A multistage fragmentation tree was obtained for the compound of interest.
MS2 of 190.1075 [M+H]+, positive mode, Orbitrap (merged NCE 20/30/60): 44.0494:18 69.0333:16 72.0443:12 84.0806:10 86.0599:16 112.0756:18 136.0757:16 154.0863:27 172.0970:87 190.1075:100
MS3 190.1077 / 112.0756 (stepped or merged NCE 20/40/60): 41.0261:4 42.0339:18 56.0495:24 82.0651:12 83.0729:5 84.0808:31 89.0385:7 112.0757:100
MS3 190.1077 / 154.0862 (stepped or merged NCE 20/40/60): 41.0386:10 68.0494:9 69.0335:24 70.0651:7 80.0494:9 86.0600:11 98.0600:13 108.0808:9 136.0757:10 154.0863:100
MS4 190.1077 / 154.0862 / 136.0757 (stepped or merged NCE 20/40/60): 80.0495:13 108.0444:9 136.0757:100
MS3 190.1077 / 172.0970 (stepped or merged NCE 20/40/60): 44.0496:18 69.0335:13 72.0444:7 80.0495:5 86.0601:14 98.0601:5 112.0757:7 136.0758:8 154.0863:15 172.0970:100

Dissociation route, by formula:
C8H16NO4+, minus C2H6O3 gives C6H10NO+
C8H16NO4+, minus H4O2 gives C8H12NO2+, minus H2O gives C8H10NO+
C8H16NO4+, minus H2O gives C8H14NO3+
Question: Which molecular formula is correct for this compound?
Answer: C8H15NO4
Question: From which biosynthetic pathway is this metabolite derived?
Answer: Alkaloids > Lysine alkaloids > Indolizidine alkaloids
Question: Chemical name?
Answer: castanospermine
Question: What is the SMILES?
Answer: OC1CN2CCC(O)C2C(O)C1O
Question: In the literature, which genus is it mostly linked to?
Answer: Castanospermum
